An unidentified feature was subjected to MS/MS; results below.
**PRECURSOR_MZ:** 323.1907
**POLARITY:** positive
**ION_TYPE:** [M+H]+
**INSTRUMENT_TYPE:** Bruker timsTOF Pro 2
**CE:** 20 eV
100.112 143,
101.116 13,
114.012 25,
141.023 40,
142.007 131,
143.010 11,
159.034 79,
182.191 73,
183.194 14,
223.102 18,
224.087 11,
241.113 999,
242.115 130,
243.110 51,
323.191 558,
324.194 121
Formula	C16H26N4OS
Smiles	O=C(CSc1nnc[nH]1)N(C1CCCCC1)C1CCCCC1
Name	N,N-dicyclohexyl-2-(4H-1,2,4-triazol-3-ylsulfanyl)acetamide
